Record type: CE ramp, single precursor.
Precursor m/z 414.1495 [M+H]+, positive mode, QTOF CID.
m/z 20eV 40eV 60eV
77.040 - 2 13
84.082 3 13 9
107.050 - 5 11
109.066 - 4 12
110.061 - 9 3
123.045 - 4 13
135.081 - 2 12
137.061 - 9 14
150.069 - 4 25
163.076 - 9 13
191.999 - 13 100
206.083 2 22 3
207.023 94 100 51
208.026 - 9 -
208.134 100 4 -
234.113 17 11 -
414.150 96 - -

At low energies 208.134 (C12H18NO2+) dominates the spectrum; 191.999 (C8H4N2O2S+) does so at high energies.
1. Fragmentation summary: 234.113 C13H16NO3+, 208.134 C12H18NO2+, 191.999 C8H4N2O2S+, 163.076 C10H11O2+, 137.061 C8H9O2+, 135.081 C9H11O+, 123.045 C7H7O2+, 109.066 C7H9O+
2. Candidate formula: C21H23N3O4S
3. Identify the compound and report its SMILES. O(c1ccc(OC)cc1)C1CCN(C(=O)Nc2nc3c(OC)cccc3s2)CC1
